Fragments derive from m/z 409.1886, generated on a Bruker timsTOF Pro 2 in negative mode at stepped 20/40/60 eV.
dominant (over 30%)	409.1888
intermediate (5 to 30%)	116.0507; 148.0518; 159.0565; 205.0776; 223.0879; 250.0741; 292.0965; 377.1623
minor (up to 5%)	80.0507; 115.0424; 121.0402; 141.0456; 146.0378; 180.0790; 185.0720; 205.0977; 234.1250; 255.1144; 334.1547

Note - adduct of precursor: [M-H]-. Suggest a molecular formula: C22H26N4O4. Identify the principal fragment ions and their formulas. 377.1623 C21H21N4O3-, 223.0879 C14H11N2O-, 205.0776 C14H9N2-, 159.0565 C9H7N2O-, 116.0507 C8H6N-. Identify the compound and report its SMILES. COC1(c2nc(C3CCOCC3)no2)CCN(C(=O)c2cc3ccccc3[nH]2)CC1. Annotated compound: 2-{4-methoxy-4-[3-(oxan-4-yl)-1,2,4-oxadiazol-5-yl]piperidine-1-carbonyl}-1H-indole.
